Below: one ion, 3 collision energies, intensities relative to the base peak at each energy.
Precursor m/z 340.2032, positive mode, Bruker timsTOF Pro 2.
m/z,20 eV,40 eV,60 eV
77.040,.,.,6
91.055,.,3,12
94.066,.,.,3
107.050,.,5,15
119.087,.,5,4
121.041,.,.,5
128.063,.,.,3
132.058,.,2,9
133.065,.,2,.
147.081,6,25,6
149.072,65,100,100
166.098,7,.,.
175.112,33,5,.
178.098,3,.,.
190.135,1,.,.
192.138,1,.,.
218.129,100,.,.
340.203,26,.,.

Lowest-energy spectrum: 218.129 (C12H16N3O+) on top. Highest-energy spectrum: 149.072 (C8H9N2O+) on top.
1. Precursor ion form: [M+H]+
2. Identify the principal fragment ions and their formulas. 218.129 C12H16N3O+, 175.112 C12H15O+, 149.072 C8H9N2O+, 147.081 C10H11O+, 107.050 C7H7O+, 91.055 C7H7+
3. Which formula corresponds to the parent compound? C20H25N3O2
4. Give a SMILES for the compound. CCOc1ccc(C2CCCN2C(=O)c2[nH]nc3c2CCCC3)cc1
